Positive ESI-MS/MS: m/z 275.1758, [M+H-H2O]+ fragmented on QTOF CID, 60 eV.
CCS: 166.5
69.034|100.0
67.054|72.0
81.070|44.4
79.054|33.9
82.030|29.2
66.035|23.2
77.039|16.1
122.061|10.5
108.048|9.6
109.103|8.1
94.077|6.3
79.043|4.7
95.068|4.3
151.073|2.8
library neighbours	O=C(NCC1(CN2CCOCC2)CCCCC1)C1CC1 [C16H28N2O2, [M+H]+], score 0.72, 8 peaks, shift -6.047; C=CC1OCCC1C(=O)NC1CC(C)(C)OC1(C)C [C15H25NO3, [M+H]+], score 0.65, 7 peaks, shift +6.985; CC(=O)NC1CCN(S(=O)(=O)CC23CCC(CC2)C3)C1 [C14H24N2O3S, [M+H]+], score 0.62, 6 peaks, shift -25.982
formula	C16H24N2O3
fragments	122.061 C7H8NO+, 109.103 C8H13+, 82.030 C4H4NO+, 81.070 C6H9+, 79.054 C6H7+, 69.034 C4H5O+, 67.054 C5H7+, 66.035 C4H4N+
rdbe	6
groups	amide, alcohol
smiles	Cc1noc(C2CC2)c1C(=O)NCC(O)C1CCCCC1
